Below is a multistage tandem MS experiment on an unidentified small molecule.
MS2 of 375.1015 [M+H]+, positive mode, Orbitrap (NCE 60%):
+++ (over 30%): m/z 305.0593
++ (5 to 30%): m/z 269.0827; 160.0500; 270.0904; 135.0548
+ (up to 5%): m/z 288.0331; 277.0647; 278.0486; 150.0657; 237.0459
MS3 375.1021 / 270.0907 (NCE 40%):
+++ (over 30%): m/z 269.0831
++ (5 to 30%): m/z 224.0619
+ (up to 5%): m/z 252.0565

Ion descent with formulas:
C18H17ClFN4O2+, minus C4H6ClO gives C14H11FN4O+
- Which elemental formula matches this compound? C18H16ClFN4O2
- Structure, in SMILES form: Nc1cc2c(Nc3ccc(F)c(Cl)c3)ncnc2cc1OC1CCOC1
